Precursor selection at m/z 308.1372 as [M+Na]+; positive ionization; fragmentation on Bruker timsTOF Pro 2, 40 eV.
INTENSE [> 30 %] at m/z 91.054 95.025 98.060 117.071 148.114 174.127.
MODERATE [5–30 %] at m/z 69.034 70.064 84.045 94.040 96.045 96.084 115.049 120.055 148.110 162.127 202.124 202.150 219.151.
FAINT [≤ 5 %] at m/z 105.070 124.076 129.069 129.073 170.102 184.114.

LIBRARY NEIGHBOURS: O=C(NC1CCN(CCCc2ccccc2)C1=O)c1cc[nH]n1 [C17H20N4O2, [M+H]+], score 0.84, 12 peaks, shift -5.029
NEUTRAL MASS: 285.1477
FORMULA: C16H19N3O2
SMILES: O=C(c1cc[nH]n1)N(CCc1ccccc1)C1CCOC1
